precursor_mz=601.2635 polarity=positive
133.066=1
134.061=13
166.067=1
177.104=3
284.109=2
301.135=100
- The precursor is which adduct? [2M+H]+
- Theoretical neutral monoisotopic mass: 300.1274
- What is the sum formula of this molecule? C17H17FN2O2
- What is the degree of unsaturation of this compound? 10
- Can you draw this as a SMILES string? c1cc(CN2CCOc3cccc(F)c3C2)cc(C(N)=O)c1
- MS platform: Bruker timsTOF Pro 2
- Energy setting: stepped 20/40/60 eV
- CCS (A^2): 228.1
